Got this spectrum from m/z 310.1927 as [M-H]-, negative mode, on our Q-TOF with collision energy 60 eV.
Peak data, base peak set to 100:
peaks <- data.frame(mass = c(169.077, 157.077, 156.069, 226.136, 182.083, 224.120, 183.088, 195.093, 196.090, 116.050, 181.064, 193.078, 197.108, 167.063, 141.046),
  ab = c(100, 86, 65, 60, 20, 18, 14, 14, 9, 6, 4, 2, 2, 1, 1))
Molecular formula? C19H25N3O. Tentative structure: CC(C)CC(=O)N1CCCC(c2nc(-c3ccccc3)c[nH]2)C1.
